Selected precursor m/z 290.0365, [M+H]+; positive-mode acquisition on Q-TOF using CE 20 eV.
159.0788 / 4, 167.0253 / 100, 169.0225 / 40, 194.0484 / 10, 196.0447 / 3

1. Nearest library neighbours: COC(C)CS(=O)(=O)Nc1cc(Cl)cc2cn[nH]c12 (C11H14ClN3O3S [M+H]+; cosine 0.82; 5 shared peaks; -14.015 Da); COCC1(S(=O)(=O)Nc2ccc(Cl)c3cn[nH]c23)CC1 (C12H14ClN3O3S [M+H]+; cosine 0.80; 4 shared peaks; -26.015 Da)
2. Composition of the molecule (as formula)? C10H12ClN3O3S
3. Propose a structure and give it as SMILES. COCCS(=O)(=O)Nc1ccc(Cl)c2cn[nH]c12
